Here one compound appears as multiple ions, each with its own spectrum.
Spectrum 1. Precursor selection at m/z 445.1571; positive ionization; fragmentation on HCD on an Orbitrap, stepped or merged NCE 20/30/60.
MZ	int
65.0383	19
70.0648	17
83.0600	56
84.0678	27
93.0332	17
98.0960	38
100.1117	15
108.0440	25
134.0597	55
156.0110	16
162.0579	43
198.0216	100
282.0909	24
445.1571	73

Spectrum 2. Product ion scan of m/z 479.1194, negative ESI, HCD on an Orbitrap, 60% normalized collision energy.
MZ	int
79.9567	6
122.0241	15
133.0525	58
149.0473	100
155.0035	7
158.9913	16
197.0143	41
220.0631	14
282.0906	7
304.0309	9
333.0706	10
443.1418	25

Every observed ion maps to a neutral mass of 444.1498 from 445.1571 as [M+H]+; 444.1500 from 479.1194 as [M+Cl]-.
Elemental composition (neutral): C18H28N4O5S2
Can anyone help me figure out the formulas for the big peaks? from the [M+H]+ precursor, 198.0216 C8H8NO3S+, 162.0579 C6H12NO2S+, 134.0597 C8H8NO+, 98.0960 C6H12N+, 83.0600 C4H7N2+
Q: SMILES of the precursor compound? CC(=O)Nc1ccc(S(=O)(=O)N2CCN(S(=O)(=O)N3CCCCCC3)CC2)cc1
